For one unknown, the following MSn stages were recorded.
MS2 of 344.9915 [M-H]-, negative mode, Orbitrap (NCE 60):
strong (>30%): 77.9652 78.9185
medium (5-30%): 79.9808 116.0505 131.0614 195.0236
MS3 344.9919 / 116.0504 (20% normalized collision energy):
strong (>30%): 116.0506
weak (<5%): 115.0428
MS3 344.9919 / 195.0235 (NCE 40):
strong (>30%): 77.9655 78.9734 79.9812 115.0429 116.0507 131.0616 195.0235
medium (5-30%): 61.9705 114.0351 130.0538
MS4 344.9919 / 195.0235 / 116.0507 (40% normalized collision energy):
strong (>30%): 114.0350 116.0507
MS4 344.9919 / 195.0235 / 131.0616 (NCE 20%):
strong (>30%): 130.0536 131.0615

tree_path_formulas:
C12H14BrN2O3S-, minus C4H7BrO gives C8H7N2O2S-
Molecular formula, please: C12H15BrN2O3S. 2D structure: CC(C)C(=O)N1CCc2cc(Br)c(S(N)(=O)=O)cc21.
